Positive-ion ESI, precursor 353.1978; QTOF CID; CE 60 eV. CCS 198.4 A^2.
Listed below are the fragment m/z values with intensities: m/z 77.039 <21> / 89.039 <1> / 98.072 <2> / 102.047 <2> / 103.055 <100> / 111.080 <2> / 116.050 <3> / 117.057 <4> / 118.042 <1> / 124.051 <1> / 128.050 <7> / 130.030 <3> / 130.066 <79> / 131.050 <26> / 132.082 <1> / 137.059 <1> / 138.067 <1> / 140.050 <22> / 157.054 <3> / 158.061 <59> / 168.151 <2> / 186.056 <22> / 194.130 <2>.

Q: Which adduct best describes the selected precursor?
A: [M+H]+
Q: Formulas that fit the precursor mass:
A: C20H24N4O2 (+1.7 ppm), C17H28ClF3N2 (+3.4 ppm), C16H32O6S (-4.1 ppm), C15H24F4N4O (+5.4 ppm); 42 CHNOPSFCl formulas within 10 ppm
Q: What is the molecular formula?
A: C20H24N4O2
Q: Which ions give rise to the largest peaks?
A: 158.061 C10H8NO+; 140.050 C10H6N+; 130.066 C9H8N+
Q: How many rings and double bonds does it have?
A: 11
Q: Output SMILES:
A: Cc1nc(-c2ccco2)ccc1C(=O)Nc1cc(CC(C)(C)C)nn1C
